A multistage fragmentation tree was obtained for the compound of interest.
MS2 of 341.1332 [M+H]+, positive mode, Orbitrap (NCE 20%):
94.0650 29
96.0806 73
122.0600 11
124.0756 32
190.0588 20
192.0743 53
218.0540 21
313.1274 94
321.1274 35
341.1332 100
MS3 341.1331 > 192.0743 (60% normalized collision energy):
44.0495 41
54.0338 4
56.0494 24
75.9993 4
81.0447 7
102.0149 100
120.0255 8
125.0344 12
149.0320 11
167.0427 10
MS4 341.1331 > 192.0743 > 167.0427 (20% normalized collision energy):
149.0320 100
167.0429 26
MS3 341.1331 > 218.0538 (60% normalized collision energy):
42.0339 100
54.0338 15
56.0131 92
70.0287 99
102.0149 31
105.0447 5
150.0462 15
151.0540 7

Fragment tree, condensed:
C14H16F3N6O+ -(C7H7N3O)-> C7H9F3N3+
C14H16F3N6O+ -(C6H9N3)-> C8H7F3N3O+
- Determine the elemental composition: C14H15F3N6O
- What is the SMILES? O=C(C1CCc2n[nH]nc2C1)N1CCn2c(cnc2C(F)(F)F)C1
